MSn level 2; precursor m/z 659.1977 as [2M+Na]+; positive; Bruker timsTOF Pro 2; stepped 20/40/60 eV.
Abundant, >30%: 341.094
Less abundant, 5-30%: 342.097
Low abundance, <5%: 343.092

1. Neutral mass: 318.1038
2. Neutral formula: C16H18N2O3S
3. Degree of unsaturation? 9
